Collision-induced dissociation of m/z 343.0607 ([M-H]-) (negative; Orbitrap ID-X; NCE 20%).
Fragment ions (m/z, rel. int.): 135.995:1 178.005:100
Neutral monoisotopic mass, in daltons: 344.0676
What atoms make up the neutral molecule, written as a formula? C16H13ClN4O3
Moieties: amide, benzene ring, aryl chloride
Compound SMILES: Cn1nc(C(=O)NCc2cc(-c3ccc(Cl)cc3)on2)ccc1=O
